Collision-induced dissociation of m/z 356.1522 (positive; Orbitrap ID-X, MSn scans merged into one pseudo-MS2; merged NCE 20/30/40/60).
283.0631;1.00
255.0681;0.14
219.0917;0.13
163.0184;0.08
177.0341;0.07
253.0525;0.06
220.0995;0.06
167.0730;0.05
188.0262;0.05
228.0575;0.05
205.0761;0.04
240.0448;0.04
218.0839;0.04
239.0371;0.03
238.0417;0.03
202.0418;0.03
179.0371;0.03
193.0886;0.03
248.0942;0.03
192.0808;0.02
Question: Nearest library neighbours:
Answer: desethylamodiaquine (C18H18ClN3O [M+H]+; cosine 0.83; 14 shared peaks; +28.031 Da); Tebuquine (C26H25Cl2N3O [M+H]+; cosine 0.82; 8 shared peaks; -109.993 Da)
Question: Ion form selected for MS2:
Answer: [M+H]+
Question: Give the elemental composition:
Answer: C20H22ClN3O
Question: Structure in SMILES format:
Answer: CCN(CC)Cc1cc(Nc2ccnc3cc(Cl)ccc23)ccc1O
Question: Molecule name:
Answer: amodiaquine
